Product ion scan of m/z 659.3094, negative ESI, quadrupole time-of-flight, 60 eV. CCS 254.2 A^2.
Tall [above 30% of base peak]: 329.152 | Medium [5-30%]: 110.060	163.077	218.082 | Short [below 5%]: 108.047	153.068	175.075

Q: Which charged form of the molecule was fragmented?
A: [2M-H]-
Q: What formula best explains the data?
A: C18H22N2O4
Q: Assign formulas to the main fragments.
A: 329.152 C18H21N2O4-, 218.082 C12H12NO3-, 163.077 C10H11O2-, 153.068 C7H9N2O2-, 110.060 C6H8NO-, 108.047 C6H6NO-
Q: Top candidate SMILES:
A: Cc1cccc(CC(CNC(=O)C2(C#N)CCOCC2)C(=O)O)c1
Q: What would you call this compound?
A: 3-[(4-cyanooxan-4-yl)formamido]-2-[(3-methylphenyl)methyl]propanoic acid
